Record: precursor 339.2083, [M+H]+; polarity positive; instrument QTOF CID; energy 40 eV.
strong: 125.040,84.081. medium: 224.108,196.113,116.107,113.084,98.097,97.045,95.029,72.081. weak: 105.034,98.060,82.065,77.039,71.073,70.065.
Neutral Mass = 338.2006
Precursor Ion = C18H28FN2O3+
Fragments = 125.040 C7H6FO+, 116.107 C6H14NO+, 98.097 C6H12N+, 97.045 C6H6F+, 84.081 C5H10N+
Formula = C18H27FN2O3
Rdbe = 6
Groups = amide, tertiary amine, benzene ring, morpholine, aryl fluoride
Smiles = CC1CN(C(C)(C)CNC(=O)COc2ccc(F)cc2)CC(C)O1
